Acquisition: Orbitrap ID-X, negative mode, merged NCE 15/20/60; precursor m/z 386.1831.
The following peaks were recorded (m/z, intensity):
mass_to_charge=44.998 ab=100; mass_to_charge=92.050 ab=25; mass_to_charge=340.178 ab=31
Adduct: [M+HCOO]-
Candidate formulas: C18H23N5O2 (-0.8 ppm), C9H25FN9O2P (-1.1 ppm), C13H23F4N5O (+3.0 ppm), C17H27NO6 (+3.1 ppm), C15H24FN5O3 (-4.2 ppm); 15 CHNOPSFCl formulas within 5 ppm
Give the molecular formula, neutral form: C18H23N5O2
Substructures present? amide; pyridine; pyrrolidine
Best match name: N-[1-(3-PROPOXYPYRAZIN-2-YL)PYRROLIDIN-3-YL]-2-(PYRIDIN-3-YL)ACETAMIDE
Report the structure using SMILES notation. CCCOc1nccnc1N1CCC(NC(=O)Cc2cccnc2)C1
